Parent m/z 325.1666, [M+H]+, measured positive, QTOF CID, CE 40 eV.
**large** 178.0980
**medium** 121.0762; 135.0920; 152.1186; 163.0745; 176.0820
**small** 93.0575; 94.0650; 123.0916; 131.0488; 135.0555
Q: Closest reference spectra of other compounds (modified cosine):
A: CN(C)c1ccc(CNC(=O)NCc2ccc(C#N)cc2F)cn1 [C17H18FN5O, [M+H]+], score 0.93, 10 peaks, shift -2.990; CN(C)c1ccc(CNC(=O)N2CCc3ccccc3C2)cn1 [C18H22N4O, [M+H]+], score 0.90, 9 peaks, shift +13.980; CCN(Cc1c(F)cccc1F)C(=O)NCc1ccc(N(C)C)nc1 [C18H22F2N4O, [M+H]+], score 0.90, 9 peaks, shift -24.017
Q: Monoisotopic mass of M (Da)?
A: 324.1586
Q: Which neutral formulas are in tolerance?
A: C18H20N4O2 (+2.2 ppm), C13H18F2N8 (-9.0 ppm), C16H30Cl2O2 (-9.1 ppm); 34 CHNOPSFCl formulas within 10 ppm
Q: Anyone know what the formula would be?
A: C18H20N4O2
Q: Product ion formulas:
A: 178.0980 C9H12N3O+; 176.0820 C9H10N3O+; 152.1186 C8H14N3+; 135.0920 C8H11N2+; 135.0555 C7H7N2O+; 121.0762 C7H9N2+
Q: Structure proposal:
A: CN(C)c1ccc(CNC(=O)NCc2cc3ccccc3o2)cn1
